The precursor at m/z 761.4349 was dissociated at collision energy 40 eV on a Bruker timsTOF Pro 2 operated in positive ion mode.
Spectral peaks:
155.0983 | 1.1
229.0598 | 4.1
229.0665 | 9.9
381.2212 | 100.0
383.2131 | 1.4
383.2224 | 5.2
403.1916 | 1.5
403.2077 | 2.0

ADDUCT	[2M+H]+
NEUTRAL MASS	380.2134
FORMULA	C20H32N2O3S
